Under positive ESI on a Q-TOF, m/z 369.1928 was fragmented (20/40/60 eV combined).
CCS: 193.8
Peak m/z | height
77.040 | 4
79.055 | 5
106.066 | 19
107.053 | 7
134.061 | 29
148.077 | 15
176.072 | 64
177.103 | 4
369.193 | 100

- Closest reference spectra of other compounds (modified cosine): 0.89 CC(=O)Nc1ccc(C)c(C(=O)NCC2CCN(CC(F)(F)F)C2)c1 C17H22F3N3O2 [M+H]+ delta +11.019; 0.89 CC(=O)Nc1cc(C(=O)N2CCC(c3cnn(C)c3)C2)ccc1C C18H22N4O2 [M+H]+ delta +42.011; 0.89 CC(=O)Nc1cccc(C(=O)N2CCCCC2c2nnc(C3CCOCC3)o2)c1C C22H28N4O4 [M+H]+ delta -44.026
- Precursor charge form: [M+H]+
- Monoisotopic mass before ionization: 368.1848
- Formulas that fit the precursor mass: C20H24N4O3 (+1.9 ppm), C15H30FN2O5P (-5.7 ppm), C17H30F2O4S (+6.1 ppm), C14H29ClN4O5 (+7.8 ppm), C17H25F5N2O (-8.6 ppm); 60 CHNOPSFCl formulas within 10 ppm
- Chemical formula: C20H24N4O3
- Substructures: amide; benzene ring; pyridine; morpholine
- Tentative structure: CC(=O)Nc1cccc(C(=O)NCc2cccc(N3CCOCC3)n2)c1C
- Exam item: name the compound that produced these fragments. 3-acetamido-2-methyl-N-{[6-(morpholin-4-yl)pyridin-2-yl]methyl}benzamide
